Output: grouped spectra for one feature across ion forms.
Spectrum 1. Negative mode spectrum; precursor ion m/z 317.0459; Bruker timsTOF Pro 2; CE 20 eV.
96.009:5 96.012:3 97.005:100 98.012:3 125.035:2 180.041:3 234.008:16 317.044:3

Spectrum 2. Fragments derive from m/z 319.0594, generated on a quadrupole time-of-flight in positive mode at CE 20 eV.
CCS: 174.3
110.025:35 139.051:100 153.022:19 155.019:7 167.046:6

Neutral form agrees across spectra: 318.0532 from 317.0459 as [M-H]-; 318.0521 from 319.0594 as [M+H]+.
formula	C14H11ClN4O3
fragments	from the [M-H]- precursor, 234.008 C10H5ClN3O2-; 96.009 C4H2NO2-
smiles	Cc1cc(C(=O)NCc2nc(-c3ccc(Cl)cc3)no2)on1
name	N-{[3-(4-chlorophenyl)-1,2,4-oxadiazol-5-yl]methyl}-3-methyl-1,2-oxazole-5-carboxamide
